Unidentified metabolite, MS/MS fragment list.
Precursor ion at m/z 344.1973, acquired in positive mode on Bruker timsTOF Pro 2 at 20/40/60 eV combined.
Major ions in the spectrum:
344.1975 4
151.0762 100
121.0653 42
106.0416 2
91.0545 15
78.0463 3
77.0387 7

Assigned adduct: [M+H]+. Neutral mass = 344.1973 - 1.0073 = 343.1900 Da.
Formula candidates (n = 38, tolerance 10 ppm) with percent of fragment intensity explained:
C12H25N9OS -0.7 ppm, 100%
C19H25N3O3 +1.3 ppm, 100%
C16H26FN3O4 -2.1 ppm, 100%
C17H30NO4P -3.6 ppm, 100%
Tied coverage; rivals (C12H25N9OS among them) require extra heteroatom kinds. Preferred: C19H25N3O3, +1.3 ppm, RDBE 9.
So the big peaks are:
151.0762 C9H11O2+, loss of C10H15N3O
121.0653 C8H9O+, loss of C11H17N3O2; methoxybenzyl
91.0545 C7H7+, loss of C12H19N3O3; benzyl/tropylium
78.0463 C6H6+, loss of C13H20N3O3
77.0387 C6H5+, loss of C13H21N3O3; phenyl
Record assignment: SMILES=c1ccc(NCc2ccc(OC)cc2OC)c(N2CCC(O)CC2)n1; formula=C19H25N3O3
